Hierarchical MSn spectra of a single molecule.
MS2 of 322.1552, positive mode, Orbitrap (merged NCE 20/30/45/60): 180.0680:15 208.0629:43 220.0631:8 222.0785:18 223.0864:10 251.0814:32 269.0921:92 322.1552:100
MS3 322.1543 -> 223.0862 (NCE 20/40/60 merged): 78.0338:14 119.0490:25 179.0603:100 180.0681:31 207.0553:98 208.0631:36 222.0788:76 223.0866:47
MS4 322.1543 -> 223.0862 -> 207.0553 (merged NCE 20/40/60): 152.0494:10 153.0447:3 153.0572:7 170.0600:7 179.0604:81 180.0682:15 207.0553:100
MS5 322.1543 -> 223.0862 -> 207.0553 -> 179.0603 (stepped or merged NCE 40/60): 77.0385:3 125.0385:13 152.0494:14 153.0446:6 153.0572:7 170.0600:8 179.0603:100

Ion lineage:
C19H20N3O2+ -(C5H9NO)-> C14H11N2O+ -(CH4)-> C13H7N2O+ -(CO)-> C12H7N2+
- PRECURSOR_TYPE: [M+H]+
- What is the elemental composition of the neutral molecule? C19H19N3O2
- Assigned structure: COc1ccc(-c2c(C(=O)N3CCCC3)nc3ccccn23)cc1
- Identify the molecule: 1-[3-(4-METHOXYPHENYL)IMIDAZO[1,2-A]PYRIDINE-2-CARBONYL]PYRROLIDINE
